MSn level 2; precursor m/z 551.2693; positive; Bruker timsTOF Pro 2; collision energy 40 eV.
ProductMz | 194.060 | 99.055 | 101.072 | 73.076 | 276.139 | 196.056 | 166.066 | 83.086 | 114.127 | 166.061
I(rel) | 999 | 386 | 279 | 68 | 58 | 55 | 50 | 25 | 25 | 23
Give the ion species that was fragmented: [2M+H]+. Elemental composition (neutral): C11H21N3O3S. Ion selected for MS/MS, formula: C22H43N6O6S2+. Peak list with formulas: 101.072 C4H9N2O+, 99.055 C4H7N2O+, 73.076 C3H9N2+. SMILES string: CN(C1CCCCC1)S(=O)(=O)N1CCNC(=O)C1.
